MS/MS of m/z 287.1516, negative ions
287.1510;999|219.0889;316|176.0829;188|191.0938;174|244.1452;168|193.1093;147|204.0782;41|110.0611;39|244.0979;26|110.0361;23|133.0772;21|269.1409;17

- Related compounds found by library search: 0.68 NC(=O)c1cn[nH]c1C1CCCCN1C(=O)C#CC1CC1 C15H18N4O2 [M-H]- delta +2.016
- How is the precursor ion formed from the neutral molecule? [M-H]-
- Which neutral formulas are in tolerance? C15H20N4O2 (+0.9 ppm), C15H28OS2 (+2.5 ppm), C12H24ClF3N2 (+3.0 ppm), C12H21FN4O3 (-3.1 ppm), C13H19F3N4 (+9.4 ppm); 15 CHNOPSFCl formulas within 10 ppm
- Elemental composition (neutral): C15H20N4O2
- Main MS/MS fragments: 244.1452 C14H18N3O-; 219.0889 C10H11N4O2-; 204.0782 C10H10N3O2-; 193.1093 C9H13N4O-; 191.0938 C9H11N4O-; 176.0829 C9H10N3O-; 110.0611 C6H8NO-
- Neutral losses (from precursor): CHNO (isocyanic acid) to 244.1452
- Candidate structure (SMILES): CC(C)C#CC(=O)N1CCCCC1c1[nH]ncc1C(N)=O
- Instrument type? Bruker timsTOF Pro 2
- CE: 20 eV
- CCS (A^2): 171.4
